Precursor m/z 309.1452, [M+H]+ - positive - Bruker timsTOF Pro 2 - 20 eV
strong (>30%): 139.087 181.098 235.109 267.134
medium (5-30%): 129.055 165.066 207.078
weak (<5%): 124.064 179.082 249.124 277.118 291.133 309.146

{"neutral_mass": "308.1372", "precursor_ion": "C15H21N2O5+", "fragments": "267.134 C13H19N2O4+; 235.109 C12H15N2O3+; 207.078 C10H11N2O3+; 181.098 C9H13N2O2+; 139.087 C7H11N2O+", "formula": "C15H20N2O5", "rdbe": "7", "groups": "ester; amide; methoxy; benzene ring", "smiles": "CCC(C(=O)Nc1ccc(OC)c(NC(C)=O)c1)C(=O)OC", "name": "methyl 2-[(3-acetamido-4-methoxyphenyl)carbamoyl]butanoate"}
